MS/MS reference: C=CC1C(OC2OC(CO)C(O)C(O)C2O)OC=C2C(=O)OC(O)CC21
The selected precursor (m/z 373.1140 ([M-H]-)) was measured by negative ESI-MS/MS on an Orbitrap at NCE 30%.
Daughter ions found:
M/Z,Intensity,Ion
41.0027,6,C2HO-
59.0132,83,C2H3O2-
69.0339,60,C4H5O-
71.0132,48,C3H3O2-
89.0237,84,C3H5O3-
93.0339,18,C6H5O-
97.0288,100,C5H5O2-
101.0237,50,C4H5O3-
105.0339,7,C7H5O-
113.0237,29,C5H5O3-
119.0342,36,C4H7O4-
123.0444,21,C7H7O2-
141.0186,8,C6H5O4-
143.0340,6,C6H7O4-
149.0599,60,C9H9O2-
193.0495,58,C10H9O4-
